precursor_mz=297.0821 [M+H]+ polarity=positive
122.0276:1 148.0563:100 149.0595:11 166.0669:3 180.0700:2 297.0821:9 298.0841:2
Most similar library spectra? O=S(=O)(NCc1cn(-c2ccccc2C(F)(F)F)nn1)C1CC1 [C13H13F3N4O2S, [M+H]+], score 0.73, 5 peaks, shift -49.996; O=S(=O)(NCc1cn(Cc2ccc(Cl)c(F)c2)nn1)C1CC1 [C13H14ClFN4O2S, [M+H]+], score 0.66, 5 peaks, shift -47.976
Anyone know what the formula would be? C12H13FN4O2S
Degree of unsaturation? 8
Putative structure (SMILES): O=S(=O)(NCc1cn(-c2ccc(F)cc2)nn1)C1CC1
Instrument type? Bruker timsTOF Pro 2
Energy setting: 20 eV
CCS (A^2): 165.2
